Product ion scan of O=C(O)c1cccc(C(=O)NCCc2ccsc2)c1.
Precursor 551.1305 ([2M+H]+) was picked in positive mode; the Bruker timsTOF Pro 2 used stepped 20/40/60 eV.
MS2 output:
m/z	intensidade
276.0696	1.000
149.0237	0.592
111.0262	0.312
166.0504	0.086
121.0285	0.026
113.0226	0.023
Ion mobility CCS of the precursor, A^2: 226.6
